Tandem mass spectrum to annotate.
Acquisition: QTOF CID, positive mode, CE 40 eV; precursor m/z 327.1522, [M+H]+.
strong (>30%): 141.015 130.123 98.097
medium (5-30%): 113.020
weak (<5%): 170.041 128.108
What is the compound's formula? C16H20F2N2O3
Which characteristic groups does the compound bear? amide, methoxy, benzene ring, piperidine, aryl fluoride
Any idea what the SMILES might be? COCC1CCCN(C(=O)CNC(=O)c2cc(F)cc(F)c2)C1
Compound: 3,5-difluoro-N-{2-[3-(methoxymethyl)piperidin-1-yl]-2-oxoethyl}benzamide
